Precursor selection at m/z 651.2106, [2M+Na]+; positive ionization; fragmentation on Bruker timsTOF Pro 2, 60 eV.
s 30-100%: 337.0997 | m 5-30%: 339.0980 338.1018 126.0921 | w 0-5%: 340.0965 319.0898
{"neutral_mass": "314.1100", "precursor_ion": "C28H38F2N4NaO6S2+", "fragments": "126.0921 C7H12NO+", "formula": "C14H19FN2O3S", "rdbe": "6", "groups": "lactam, sulfonamide, benzene ring, aryl fluoride", "smiles": "Cc1ccc(S(=O)(=O)NC(C)CN2CCCC2=O)c(F)c1", "name": "2-fluoro-4-methyl-N-[1-(2-oxopyrrolidin-1-yl)propan-2-yl]benzene-1-sulfonamide"}
